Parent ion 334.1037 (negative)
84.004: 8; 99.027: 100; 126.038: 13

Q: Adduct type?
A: [M-H]-
Q: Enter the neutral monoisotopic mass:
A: 335.1104
Q: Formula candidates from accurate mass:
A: C13H19F2N3O3S (-1.6 ppm), C16H18FN3O2S (+1.8 ppm), C9H23FN3O5PS (+8.9 ppm); 69 CHNOPSFCl formulas within 10 ppm
Q: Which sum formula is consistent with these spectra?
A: C16H18FN3O2S
Q: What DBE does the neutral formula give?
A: 9
Q: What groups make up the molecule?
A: amide, benzene ring, thiazole, aryl fluoride
Q: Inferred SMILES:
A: C(=O)(NCCNC(=O)c1ccc(F)cc1)c1scnc1C(C)C
Q: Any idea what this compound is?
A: 4-fluoro-N-(2-{[4-(propan-2-yl)-1,3-thiazol-5-yl]formamido}ethyl)benzamide
Q: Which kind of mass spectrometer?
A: Bruker timsTOF Pro 2
Q: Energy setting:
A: 40 eV
Q: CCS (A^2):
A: 178.4
